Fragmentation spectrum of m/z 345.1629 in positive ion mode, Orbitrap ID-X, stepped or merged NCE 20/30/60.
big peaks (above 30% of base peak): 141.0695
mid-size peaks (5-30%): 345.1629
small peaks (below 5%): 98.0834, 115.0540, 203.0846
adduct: [M+H]+
formula: C19H24N2O2S
precursor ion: C19H25N2O2S+
groups: tertiary amine, sulfonamide, benzene ring
smiles: O=S(=O)(C1CC1)N1CCCN(Cc2cccc3ccccc23)CC1
name: 1-(cyclopropanesulfonyl)-4-[(naphthalen-1-yl)methyl]-1,4-diazepane
